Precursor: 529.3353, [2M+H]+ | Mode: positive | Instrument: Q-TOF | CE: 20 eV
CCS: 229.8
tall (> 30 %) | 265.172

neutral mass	264.1638
formula	C15H21FN2O
precursor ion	C30H43F2N4O2+
